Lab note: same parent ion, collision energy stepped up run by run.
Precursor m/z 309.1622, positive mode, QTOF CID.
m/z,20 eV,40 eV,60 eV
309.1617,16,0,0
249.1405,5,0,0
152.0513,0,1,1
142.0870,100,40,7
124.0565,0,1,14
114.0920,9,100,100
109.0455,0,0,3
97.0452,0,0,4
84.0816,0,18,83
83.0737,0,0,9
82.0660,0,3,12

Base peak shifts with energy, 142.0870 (C7H12NO2+) first, then 114.0920 (C6H12NO+) at the top of the ramp.
Adduct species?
[M+H]+
Which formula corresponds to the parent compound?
C16H21FN2O3
Compound:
methyl 1-{2-[(3-fluoro-4-methylphenyl)carbamoyl]ethyl}pyrrolidine-2-carboxylate
Molecular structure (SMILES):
COC(=O)C1CCCN1CCC(=O)Nc1ccc(C)c(F)c1
